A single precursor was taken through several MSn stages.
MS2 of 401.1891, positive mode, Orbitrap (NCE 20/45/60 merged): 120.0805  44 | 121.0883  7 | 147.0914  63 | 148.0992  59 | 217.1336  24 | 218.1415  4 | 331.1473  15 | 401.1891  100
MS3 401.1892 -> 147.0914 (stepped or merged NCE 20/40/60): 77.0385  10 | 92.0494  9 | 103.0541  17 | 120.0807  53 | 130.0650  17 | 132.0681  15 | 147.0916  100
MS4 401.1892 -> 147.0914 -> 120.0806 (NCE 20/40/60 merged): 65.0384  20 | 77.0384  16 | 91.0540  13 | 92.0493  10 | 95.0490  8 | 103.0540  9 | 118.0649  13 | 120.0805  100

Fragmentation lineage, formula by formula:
C22H29N2O3S+ -(C13H18O3S)-> C9H11N2+ -(CHN)-> C8H10N+
Question: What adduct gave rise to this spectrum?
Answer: [M+H]+
Question: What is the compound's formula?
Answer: C22H28N2O3S
Question: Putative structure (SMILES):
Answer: Cc1cc(C)c(S(=O)(=O)Nc2ccc3c(c2)N(C(=O)C(C)C)CCC3)cc1C
